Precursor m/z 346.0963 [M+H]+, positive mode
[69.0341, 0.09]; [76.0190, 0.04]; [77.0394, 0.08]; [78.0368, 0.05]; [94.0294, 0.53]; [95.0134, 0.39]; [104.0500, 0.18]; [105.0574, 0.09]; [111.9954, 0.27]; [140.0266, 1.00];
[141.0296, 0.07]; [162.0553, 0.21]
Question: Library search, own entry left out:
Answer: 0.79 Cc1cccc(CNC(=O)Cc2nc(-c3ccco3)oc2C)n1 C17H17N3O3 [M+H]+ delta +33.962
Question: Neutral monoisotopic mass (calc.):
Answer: 345.0880
Question: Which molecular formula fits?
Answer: C17H16ClN3O3
Question: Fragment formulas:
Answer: 162.0553 C9H8NO2+; 140.0266 C7H7ClN+; 111.9954 C5H3ClN+; 105.0574 C7H7N+; 104.0500 C7H6N+; 94.0294 C5H4NO+; 76.0190 C5H2N+; 69.0341 C4H5O+
Question: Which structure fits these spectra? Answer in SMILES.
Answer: Cc1oc(-c2ccco2)nc1CC(=O)NC(C)c1ccc(Cl)cn1
Question: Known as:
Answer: N-[(1S)-1-(5-chloropyridin-2-yl)ethyl]-2-[2-(furan-2-yl)-5-methyl-1,3-oxazol-4-yl]acetamide
Question: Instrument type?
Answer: Bruker timsTOF Pro 2
Question: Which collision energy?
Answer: 60 eV
Question: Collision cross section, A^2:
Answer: 176.6
